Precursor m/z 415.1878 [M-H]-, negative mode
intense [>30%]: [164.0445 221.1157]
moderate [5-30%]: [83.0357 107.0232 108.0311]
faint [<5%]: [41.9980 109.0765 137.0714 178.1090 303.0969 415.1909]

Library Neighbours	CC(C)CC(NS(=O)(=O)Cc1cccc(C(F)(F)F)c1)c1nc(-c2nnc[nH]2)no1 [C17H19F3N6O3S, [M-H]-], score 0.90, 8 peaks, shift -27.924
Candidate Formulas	C20H30F2N2O3S (+1.3 ppm), C23H24N6O2 (-2.4 ppm), C14H26FN10O2P (-2.7 ppm), C24H33O2PS (+2.9 ppm); 59 CHNOPSFCl formulas within 5 ppm
Formula	C23H24N6O2
Groups	amide; benzene ring
Smiles	CC(C)CC(NC(=O)Cc1ccc(-c2ccccc2)cc1)c1nc(-c2ncn[nH]2)no1
Instrument	Orbitrap ID-X
Collision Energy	merged NCE 15/20/60
